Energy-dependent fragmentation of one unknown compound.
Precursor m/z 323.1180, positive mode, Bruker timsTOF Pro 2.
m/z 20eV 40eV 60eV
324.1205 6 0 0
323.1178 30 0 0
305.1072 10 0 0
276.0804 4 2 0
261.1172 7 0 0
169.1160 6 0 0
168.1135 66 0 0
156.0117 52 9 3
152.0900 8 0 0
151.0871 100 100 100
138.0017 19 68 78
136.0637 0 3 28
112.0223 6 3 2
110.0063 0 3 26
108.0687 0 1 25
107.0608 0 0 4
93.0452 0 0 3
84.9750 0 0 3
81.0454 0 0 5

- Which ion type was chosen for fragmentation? [M+H]+
- Propose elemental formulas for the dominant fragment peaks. 305.1072 C14H17N4O2S+; 168.1135 C8H14N3O+; 156.0117 C6H6NO2S+; 151.0871 C8H11N2O+; 138.0017 C6H4NOS+; 136.0637 C7H8N2O+; 110.0063 C5H4NS+; 108.0687 C6H8N2+
- Write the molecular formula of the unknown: C14H18N4O3S
- What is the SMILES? CC(C)c1cc(C(=O)NCCc2nc(C(=O)O)cs2)nn1C
